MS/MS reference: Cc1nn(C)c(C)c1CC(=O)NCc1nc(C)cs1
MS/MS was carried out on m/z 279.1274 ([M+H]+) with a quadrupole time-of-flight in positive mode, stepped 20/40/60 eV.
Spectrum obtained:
112.023 17 C5H6NS+
123.093 100 C7H11N2+
129.049 9 C5H9N2S+
151.087 12 C8H11N2O+
279.128 34 C13H19N4OS+
